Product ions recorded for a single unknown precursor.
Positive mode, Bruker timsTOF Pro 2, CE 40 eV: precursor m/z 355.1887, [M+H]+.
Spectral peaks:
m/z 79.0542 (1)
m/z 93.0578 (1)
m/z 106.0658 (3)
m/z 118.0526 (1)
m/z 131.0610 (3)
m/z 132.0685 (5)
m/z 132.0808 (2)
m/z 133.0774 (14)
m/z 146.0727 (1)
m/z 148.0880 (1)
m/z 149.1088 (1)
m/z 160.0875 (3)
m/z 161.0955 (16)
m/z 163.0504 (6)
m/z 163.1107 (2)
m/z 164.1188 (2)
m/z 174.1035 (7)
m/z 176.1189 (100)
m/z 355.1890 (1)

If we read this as [M+H]+, the neutral should be 355.1887 - 1.0073 = 354.1814 Da.
Elemental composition C18H22N6O2 (+2.8 ppm, RDBE 11), picked from 51 formulas within 10 ppm.
Fragment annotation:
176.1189 C10H14N3+, loss of C8H9N3O2
174.1035 C10H12N3+, loss of C8H11N3O2
163.0504 C8H7N2O2+, loss of C10H16N4
133.0774 C8H9N2+, loss of C10H14N4O2
132.0685 C8H8N2+, loss of C10H15N4O2
131.0610 C8H7N2+, loss of C10H16N4O2
Candidate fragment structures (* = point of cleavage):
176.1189 *CCCC(*)c1ccc(N(C)C)nn1
174.1035 *CCCC(*)c1ccc(N(C)C)nn1
163.0504 *C(=O)c1ccc(C(=O)NC)nc1
Answer: 5-{2-[6-(dimethylamino)pyridazin-3-yl]pyrrolidine-1-carbonyl}-N-methylpyridine-2-carboxamide; C18H22N6O2; n1nc(N(C)C)ccc1C1CCCN1C(=O)c1ccc(C(=O)NC)nc1
